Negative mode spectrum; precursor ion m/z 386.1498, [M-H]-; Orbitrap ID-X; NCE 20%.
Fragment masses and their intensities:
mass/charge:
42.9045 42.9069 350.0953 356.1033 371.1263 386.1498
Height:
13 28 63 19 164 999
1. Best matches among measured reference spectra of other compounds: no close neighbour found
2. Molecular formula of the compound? C23H21N3O3
3. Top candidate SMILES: COc1cc2ncnc(Nc3ccc(Oc4ccccc4)cc3C)c2cc1OC
4. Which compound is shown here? APS-2-79
